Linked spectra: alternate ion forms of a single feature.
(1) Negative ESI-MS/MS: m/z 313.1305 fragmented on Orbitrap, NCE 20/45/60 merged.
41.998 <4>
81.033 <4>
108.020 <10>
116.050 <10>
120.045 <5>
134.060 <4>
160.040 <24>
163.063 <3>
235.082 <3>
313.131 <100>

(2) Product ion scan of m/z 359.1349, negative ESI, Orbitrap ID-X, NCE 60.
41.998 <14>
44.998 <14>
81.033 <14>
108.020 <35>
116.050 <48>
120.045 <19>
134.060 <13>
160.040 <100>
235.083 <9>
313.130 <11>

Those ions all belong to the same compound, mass 314.1378 from 313.1305 as [M-H]-, 314.1367 from 359.1349 as [M+HCOO]-.
- What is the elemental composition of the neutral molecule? C16H18N4O3
- Assign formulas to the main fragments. from the [M+HCOO]- precursor, 160.040 C9H6NO2-; 120.045 C7H6NO-; 116.050 C8H6N-; 108.020 C4H2N3O-; 41.998 CNO-
- Please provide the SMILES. C(NC(=O)c1ccccc1)C(=O)Nc1cnn(C2CCOC2)c1
